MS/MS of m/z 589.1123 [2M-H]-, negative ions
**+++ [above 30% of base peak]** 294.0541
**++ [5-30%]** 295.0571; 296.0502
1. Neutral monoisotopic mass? 295.0611
2. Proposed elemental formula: C14H14ClNO4
3. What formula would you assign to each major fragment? 294.0541 C14H13ClNO4-
4. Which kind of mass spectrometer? Bruker timsTOF Pro 2
5. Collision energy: 20 eV
6. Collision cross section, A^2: 230.1
